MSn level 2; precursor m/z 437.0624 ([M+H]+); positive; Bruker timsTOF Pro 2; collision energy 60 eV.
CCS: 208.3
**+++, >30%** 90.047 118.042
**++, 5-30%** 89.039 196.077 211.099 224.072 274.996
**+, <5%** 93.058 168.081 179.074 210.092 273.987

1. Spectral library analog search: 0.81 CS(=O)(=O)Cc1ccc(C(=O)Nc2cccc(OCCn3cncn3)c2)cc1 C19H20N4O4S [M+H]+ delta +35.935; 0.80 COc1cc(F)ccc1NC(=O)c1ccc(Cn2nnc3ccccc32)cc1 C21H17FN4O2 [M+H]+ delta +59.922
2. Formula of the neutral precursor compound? C21H17BrN4O2
3. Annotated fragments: 273.987 C13H9BrNO+; 224.072 C14H10NO2+; 210.092 C14H12NO+; 196.077 C13H10NO+; 118.042 C6H4N3+; 93.058 C6H7N+; 90.047 C7H6+; 89.039 C7H5+
4. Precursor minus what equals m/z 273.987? C8H9N3O
5. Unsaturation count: 15
6. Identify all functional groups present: amide; methoxy; benzene ring; aryl bromide
7. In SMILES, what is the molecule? COc1ccc(Br)cc1NC(=O)c1ccc(Cn2nnc3ccccc32)cc1
8. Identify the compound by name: 4-[(1H-1,2,3-benzotriazol-1-yl)methyl]-N-(5-bromo-2-methoxyphenyl)benzamide
